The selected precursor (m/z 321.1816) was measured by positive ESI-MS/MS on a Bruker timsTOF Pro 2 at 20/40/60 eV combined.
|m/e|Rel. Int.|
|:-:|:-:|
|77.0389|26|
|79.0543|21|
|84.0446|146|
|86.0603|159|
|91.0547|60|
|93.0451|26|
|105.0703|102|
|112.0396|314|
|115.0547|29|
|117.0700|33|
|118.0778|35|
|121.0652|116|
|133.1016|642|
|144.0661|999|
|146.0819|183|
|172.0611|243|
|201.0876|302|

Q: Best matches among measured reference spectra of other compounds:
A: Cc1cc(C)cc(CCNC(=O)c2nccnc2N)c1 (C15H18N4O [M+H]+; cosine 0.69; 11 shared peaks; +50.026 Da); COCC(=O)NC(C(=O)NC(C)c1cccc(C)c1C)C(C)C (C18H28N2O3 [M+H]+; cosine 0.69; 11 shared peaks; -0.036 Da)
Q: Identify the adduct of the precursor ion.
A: [M+H]+
Q: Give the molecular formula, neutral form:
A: C17H24N2O4
Q: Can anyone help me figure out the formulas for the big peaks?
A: 201.0876 C8H13N2O4+; 172.0611 C7H10NO4+; 146.0819 C6H12NO3+; 144.0661 C6H10NO3+; 133.1016 C10H13+; 112.0396 C5H6NO2+; 86.0603 C4H8NO+; 84.0446 C4H6NO+
Q: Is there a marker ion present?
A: 91.0547 = benzyl/tropylium
Q: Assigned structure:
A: COC(=O)C1CN(C(=O)NCc2c(C)cc(C)cc2C)CCO1
Q: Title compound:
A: methyl 4-{[(2,4,6-trimethylphenyl)methyl]carbamoyl}morpholine-2-carboxylate
